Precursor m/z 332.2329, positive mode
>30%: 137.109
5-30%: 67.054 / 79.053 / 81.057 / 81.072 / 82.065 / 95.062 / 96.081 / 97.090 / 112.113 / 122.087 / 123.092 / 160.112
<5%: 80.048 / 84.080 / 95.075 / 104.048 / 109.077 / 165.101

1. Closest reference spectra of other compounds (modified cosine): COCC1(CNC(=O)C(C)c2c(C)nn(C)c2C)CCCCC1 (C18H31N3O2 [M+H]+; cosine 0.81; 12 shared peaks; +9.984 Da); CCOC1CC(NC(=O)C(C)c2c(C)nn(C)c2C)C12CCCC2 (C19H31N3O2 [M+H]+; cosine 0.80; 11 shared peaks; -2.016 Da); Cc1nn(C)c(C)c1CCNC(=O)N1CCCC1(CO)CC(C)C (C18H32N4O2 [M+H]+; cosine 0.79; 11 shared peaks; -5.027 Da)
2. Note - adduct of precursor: [M+H]+
3. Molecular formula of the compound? C19H29N3O2
4. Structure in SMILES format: C(C(=O)Nc1cccc(C(=O)N(CC)CC)c1)N1CCCCC1C
5. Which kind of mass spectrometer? Bruker timsTOF Pro 2
6. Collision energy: 60 eV
7. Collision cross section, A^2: 184.6
